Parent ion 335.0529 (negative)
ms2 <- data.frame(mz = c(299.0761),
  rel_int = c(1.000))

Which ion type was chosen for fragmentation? [M+Cl]-
State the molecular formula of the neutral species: C12H11F3N4O2
Precursor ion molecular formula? C12H11ClF3N4O2-
Assigned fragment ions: 299.0761 C12H10F3N4O2-
Report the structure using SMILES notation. CC(NC(=O)c1ccccc1O)c1nc(C(F)(F)F)n[nH]1
MS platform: Orbitrap ID-X
Energy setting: NCE 15
